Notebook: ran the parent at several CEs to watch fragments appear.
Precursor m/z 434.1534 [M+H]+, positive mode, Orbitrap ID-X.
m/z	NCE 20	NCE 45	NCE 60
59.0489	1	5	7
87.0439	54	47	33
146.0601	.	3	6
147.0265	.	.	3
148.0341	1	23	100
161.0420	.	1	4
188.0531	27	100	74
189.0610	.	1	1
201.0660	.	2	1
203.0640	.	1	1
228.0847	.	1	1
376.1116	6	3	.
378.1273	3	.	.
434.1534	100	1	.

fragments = 188.0531 C11H10NS+; 87.0439 C4H7O2+
formula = C24H23N3O3S
smiles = c1(CC2OCCCO2)nn(Cc2nc(-c3ccc(C)cc3)cs2)c(=O)c2ccccc12
name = PHT-7.3
